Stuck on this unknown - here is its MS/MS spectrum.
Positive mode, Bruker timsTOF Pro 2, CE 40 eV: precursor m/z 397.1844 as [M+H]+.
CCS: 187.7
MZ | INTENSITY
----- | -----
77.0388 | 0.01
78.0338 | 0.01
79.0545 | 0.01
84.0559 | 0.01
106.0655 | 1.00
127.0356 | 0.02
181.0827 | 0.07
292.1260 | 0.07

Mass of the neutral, [M+H]+ basis: 397.1844 - 1.0073 = 396.1771 Da
Of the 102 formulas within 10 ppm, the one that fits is C22H22F2N4O (+2.4 ppm, RDBE 13).
Taking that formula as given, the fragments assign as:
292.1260 C15H16F2N3O+, loss of C7H7N
181.0827 C11H11F2+, loss of C11H12N4O
106.0655 C7H8N+, loss of C15H15F2N3O
Give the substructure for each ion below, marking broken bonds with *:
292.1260 *n1ccc(NC(=O)C2(c3ccc(F)cc3F)CCCC2)n1
181.0827 *C1(c2ccc(F)cc2F)CCCC1
106.0655 *CCc1ccncc1
We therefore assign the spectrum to O=C(Nc1ccn(CCc2ccncc2)n1)C1(c2ccc(F)cc2F)CCCC1, a compound of formula C22H22F2N4O.
